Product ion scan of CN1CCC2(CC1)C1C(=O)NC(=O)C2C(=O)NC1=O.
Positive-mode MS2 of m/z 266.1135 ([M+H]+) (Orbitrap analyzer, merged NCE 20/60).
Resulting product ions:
Peak m/z	Height	assignment
44.049	4	C2H6N+
70.065	15	C4H8N+
94.065	4	C6H8N+
108.081	4	C7H10N+
110.096	5	C7H12N+
136.076	11	C8H10NO+
164.070	10	C9H10NO2+
266.113	100	C12H16N3O4+
